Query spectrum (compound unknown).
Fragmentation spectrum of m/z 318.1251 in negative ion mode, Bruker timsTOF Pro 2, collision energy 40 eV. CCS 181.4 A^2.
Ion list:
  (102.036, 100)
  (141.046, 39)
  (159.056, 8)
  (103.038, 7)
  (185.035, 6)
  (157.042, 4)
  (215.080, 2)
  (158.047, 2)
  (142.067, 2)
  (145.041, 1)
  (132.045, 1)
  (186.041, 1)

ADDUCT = [M-H]-
PRECURSOR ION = C19H16N3O2-
FORMULA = C19H17N3O2
GROUPS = amide, nitrile, benzene ring
SMILES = C1(NC(=O)CNC(=O)c2ccc(C#N)cc2)(c2ccccc2)CC1
